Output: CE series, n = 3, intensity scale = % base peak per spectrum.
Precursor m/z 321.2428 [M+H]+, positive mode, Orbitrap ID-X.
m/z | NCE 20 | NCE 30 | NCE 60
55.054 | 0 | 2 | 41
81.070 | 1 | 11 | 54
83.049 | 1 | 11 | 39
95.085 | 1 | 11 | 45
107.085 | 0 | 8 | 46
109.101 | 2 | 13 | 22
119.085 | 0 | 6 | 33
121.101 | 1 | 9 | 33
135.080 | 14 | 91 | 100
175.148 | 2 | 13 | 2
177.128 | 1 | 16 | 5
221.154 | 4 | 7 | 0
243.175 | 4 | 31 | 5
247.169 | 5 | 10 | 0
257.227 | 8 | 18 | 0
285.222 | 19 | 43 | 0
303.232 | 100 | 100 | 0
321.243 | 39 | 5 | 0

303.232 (C20H31O2+) rules the low-energy spectrum, and 135.080 (C9H11O+) rules the high-energy one.
So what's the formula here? C20H32O3
What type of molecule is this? Prenol lipids / Diterpenoids
SMILES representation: CC1=CC(=O)CC2C1(C)CCC(C)C2(C)CCC(C)CC(=O)O
Proposed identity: DITERPENE DERIV 329
